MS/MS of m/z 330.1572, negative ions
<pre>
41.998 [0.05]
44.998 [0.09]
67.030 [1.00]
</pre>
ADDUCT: [M-H]-
FORMULA: C16H21N5O3
FRAGMENTS: 67.030 C3H3N2-; 44.998 CHO2-; 41.998 CNO-
SMILES: CCCc1cc(C(=O)N2CCC(n3cc(C(=O)O)cn3)CC2)n[nH]1
INSTRUMENT: Orbitrap ID-X
COLLISION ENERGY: NCE 60
